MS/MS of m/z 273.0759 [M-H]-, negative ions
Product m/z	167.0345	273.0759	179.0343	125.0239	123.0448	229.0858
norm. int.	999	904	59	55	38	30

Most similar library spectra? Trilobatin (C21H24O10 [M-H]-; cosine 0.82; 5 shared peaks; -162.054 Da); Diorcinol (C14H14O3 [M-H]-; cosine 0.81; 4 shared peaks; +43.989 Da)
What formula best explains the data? C15H14O5
Pathway/superclass/class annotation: Shikimates and Phenylpropanoids / Flavonoids
Substructures: ketone; phenol; benzene ring
Inferred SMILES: O=C(CCc1ccc(O)cc1)c1c(O)cc(O)cc1O
Any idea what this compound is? phloretin
Isolated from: Vicia faba, Malus pumila and 9 more
Which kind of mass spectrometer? Orbitrap ID-X
Which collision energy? NCE 20%
